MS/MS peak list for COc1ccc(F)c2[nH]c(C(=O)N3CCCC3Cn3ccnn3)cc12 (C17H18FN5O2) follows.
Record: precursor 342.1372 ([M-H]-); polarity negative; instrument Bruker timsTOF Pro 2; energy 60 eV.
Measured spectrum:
minor (0-5%): 148.0173	174.0239	176.0131	218.0480	229.0774
moderate (5-30%): 120.0248 [C7H3FN-]	162.0346	257.0743 [C14H10FN2O2-]
major (30-100%): 68.0257 [C2H2N3-]	149.0279
CCS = 179.1
